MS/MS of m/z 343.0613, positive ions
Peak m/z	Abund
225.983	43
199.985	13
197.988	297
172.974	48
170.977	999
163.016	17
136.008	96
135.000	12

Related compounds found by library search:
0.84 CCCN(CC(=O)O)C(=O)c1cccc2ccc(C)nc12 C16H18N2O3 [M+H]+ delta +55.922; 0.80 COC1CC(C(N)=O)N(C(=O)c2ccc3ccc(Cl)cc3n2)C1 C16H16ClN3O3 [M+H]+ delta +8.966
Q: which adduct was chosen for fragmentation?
[M+H]+
From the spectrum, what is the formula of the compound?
C15H16Cl2N2O3
Determine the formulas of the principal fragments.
225.983 C10H6Cl2NO+, 197.988 C9H6Cl2N+
Name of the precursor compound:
2-({[2-(3,5-dichlorophenyl)-1,3-oxazol-4-yl]methyl}(propyl)amino)acetic acid
Putative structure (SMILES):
CCCN(CC(=O)O)Cc1coc(-c2cc(Cl)cc(Cl)c2)n1
Which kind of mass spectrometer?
Bruker timsTOF Pro 2
Collision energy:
40 eV
Collision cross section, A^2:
181.7
